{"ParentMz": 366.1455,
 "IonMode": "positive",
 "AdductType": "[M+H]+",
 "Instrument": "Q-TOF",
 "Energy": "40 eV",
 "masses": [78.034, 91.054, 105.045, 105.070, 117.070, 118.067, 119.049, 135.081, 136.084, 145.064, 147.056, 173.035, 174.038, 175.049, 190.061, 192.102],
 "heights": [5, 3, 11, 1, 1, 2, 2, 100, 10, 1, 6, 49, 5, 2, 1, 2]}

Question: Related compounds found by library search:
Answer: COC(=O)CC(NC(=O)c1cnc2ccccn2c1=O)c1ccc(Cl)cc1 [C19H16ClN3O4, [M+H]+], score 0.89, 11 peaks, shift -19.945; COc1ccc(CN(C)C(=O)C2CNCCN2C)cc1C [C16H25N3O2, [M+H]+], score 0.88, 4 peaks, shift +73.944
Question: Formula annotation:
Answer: C20H19N3O4
Question: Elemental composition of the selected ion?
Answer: C20H20N3O4+
Question: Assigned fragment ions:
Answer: 173.035 C9H5N2O2+, 147.056 C8H7N2O+, 135.081 C9H11O+, 91.054 C7H7+
Question: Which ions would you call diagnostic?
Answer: 91.054 = benzyl/tropylium
Question: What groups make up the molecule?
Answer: ester; amide; methoxy; benzene ring; pyridine; pyrimidine
Question: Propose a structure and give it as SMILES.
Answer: COC(=O)CC(NC(=O)c1cnc2ccccn2c1=O)c1ccc(C)cc1
Question: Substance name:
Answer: methyl 3-(4-methylphenyl)-3-({4-oxo-4H-pyrido[1,2-a]pyrimidin-3-yl}formamido)propanoate
